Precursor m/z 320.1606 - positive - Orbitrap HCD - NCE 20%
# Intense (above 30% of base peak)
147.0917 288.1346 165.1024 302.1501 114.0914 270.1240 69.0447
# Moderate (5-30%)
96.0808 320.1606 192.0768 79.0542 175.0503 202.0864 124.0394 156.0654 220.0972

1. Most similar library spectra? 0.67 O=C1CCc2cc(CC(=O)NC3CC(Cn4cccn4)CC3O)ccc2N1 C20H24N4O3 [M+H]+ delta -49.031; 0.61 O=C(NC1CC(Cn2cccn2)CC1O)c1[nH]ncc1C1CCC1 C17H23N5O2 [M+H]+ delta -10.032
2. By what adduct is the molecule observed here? [M+H]+
3. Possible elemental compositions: C16H21N3O4 (+0.4 ppm), C9H21N9O2S (-1.8 ppm), C11H24F3N3O2S (-2.5 ppm), C13H22FN3O5 (-3.2 ppm), C11H21F4N3O3 (+4.4 ppm); 17 CHNOPSFCl formulas within 5 ppm
4. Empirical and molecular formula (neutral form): C16H21N3O4
5. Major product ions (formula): 302.1501 C16H20N3O3+, 288.1346 C15H18N3O3+, 270.1240 C15H16N3O2+, 165.1024 C9H13N2O+, 147.0917 C9H11N2+, 114.0914 C6H12NO+, 96.0808 C6H10N+, 69.0447 C3H5N2+
6. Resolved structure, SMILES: COCc1ccoc1C(=O)NC1CC(Cn2cccn2)CC1O
